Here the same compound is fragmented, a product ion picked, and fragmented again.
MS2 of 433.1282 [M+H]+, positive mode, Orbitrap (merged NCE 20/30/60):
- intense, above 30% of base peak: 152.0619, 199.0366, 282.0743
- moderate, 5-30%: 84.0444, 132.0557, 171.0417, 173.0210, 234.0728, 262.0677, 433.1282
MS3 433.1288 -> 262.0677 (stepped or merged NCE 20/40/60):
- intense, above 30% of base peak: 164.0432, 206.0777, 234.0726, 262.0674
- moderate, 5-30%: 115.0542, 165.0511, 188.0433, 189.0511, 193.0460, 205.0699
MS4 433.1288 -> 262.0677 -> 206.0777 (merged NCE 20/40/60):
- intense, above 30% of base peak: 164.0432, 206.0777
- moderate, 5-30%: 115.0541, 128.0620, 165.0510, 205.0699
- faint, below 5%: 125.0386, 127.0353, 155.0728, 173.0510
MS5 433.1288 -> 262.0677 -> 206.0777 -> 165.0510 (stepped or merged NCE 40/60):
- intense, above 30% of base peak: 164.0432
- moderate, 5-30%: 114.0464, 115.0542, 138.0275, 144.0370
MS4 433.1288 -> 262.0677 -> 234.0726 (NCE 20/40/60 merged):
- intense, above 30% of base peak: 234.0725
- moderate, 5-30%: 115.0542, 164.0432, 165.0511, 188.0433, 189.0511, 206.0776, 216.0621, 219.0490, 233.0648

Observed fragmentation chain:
C21H17F4N4O2+ -(C7H7F2N3)-> C14H10F2NO2+ -(C2O2)-> C12H10F2N+ -(C2H3N)-> C10H7F2+
C21H17F4N4O2+ -(C7H7F2N3)-> C14H10F2NO2+ -(CO)-> C13H10F2NO+
Question: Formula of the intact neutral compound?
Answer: C21H16F4N4O2
Question: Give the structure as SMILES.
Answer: CC1=C(C(=O)Nc2cc3cn[nH]c3cc2F)C(c2ccc(C(F)(F)F)cc2)CC(=O)N1
